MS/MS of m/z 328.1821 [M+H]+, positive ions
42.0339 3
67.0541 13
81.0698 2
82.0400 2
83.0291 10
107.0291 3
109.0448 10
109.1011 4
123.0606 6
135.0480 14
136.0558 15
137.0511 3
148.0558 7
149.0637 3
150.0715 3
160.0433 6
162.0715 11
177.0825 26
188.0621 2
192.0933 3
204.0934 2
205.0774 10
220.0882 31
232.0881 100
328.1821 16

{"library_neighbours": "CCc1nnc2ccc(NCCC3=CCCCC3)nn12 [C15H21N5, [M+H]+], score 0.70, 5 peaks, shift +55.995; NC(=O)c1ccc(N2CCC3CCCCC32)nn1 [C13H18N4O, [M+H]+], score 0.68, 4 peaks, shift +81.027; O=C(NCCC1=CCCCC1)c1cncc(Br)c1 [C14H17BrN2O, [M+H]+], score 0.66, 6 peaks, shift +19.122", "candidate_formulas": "C19H22FN3O (+0.4 ppm), C11H26FN5O3S (+2.4 ppm), C16H23F2N3O2 (-3.1 ppm), C22H21N3 (+3.9 ppm), C11H29N5O2S2 (-4.4 ppm); 13 CHNOPSFCl formulas within 5 ppm", "formula": "C19H22FN3O", "fragments": "232.0881 C12H11FN3O+; 220.0882 C11H11FN3O+; 177.0825 C10H10FN2+; 109.0448 C7H6F+; 67.0541 C5H7+", "smiles": "Cc1ccc(-n2ccnc(NCCC3=CCCCC3)c2=O)cc1F", "instrument": "Orbitrap ID-X, MSn scans merged into one pseudo-MS2", "collision_energy": "stepped or merged NCE 20/30/40/60"}
